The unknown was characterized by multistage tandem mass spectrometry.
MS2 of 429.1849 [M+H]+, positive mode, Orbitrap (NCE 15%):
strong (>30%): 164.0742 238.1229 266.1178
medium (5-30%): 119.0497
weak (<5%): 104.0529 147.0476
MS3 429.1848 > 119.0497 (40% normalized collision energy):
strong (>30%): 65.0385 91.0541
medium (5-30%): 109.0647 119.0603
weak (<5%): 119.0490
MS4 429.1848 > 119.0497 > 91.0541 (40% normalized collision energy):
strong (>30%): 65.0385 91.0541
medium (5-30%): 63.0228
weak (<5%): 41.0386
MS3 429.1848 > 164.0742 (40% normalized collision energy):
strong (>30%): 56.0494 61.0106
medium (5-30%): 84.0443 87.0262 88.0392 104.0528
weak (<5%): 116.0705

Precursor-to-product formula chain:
C23H29N2O4S+ -(C15H22N2O3S)-> C8H7O+ -(CO)-> C7H7+
C23H29N2O4S+ -(C17H15NO2)-> C6H14NO2S+
1. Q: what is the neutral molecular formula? C23H28N2O4S
2. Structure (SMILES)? COC(=O)C(CCSC)NC(=O)C(Cc1ccccc1)NC(=O)c1ccc(C)cc1
